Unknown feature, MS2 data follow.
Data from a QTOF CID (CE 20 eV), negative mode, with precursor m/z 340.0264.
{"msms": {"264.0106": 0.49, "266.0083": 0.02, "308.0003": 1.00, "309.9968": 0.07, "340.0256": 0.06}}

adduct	[M-H]-
neutral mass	341.0334
precursor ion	C14H12Cl2N3O3-
fragments	308.0003 C13H8Cl2N3O2-; 264.0106 C12H8Cl2N3-
neutral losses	CH4O (methanol) to 308.0003
formula	C14H13Cl2N3O3
rdbe	9
groups	ester; amide; methoxy; benzene ring; pyrazole; aryl chloride
smiles	COC(=O)C(NC(=O)c1ccnn1C)c1ccc(Cl)cc1Cl
